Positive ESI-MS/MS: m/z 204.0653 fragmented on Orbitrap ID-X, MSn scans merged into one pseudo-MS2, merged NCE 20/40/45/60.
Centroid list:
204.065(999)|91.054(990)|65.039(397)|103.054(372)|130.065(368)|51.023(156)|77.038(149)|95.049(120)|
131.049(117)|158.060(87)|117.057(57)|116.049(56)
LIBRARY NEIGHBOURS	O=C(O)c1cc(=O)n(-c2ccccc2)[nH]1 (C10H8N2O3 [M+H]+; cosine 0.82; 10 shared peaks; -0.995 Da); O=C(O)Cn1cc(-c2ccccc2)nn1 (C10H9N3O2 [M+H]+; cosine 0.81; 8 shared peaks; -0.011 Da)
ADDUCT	[M+H]+
FORMULA	C11H9NO3
PRECURSOR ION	C11H10NO3+
FRAGMENTS	130.065 C9H8N+, 91.054 C7H7+, 77.038 C6H5+
SMILES	C(=O)(O)c1ncc(Cc2ccccc2)o1
